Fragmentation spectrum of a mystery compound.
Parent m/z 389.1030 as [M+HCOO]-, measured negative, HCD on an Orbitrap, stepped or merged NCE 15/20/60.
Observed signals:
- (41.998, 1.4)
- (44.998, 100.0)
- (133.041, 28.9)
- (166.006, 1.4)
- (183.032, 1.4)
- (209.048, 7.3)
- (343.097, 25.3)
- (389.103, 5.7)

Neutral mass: 344.1040
PRECURSOR_FORMULA: C18H18ClN4O4-
Assign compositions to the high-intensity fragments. 343.097 C17H16ClN4O2-, 209.048 C10H10ClN2O-, 133.041 C7H5N2O-
How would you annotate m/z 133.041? C7H5N2O-
Losses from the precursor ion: CH2O2 (formic acid from the adduct) to 343.097
Formula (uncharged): C17H17ClN4O2
RDBE: 11
Please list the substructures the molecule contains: urea, benzene ring, furan, pyrazole, aryl chloride
Resolved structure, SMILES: o1ccc(-c2cnn(CCNC(=O)NCc3ccc(Cl)cc3)c2)c1
